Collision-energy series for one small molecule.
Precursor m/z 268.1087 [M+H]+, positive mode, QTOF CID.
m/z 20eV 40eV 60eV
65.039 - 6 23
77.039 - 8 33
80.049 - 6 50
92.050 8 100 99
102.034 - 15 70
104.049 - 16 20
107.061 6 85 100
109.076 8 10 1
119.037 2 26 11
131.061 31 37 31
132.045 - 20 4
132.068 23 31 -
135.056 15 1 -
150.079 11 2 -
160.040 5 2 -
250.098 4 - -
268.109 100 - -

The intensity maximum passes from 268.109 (C15H14N3O2+) at low energy to 107.061 (C6H7N2+) at high energy.
- What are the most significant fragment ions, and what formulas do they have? 150.079 C8H10N2O+; 135.056 C7H7N2O+; 132.068 C8H8N2+; 132.045 C8H6NO+; 131.061 C8H7N2+; 119.037 C7H5NO+; 107.061 C6H7N2+; 104.049 C7H6N+
- Which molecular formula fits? C15H13N3O2
- Structure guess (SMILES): N#Cc1ccccc1OCC(=O)NCc1ccccn1
